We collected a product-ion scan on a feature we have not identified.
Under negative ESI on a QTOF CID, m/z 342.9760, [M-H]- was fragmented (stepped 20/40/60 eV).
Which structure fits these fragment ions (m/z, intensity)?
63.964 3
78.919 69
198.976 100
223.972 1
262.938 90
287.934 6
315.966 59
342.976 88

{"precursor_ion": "C12H12BrN2O3S-", "formula": "C12H13BrN2O3S", "groups": "methoxy; nitrile; sulfonamide; benzene ring; aryl bromide", "smiles": "COc1ccc(Br)c(CS(=O)(=O)NC2(C#N)CC2)c1"}
